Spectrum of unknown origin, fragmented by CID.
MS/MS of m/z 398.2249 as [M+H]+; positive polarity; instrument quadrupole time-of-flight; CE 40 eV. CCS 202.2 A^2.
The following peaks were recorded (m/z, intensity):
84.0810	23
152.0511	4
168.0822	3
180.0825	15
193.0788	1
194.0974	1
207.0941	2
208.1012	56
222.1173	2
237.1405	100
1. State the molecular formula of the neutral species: C23H28FN3O2
2. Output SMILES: COc1cc(F)ccc1N1CCN(C(C)C(=O)N2CCc3ccccc3C2)CC1
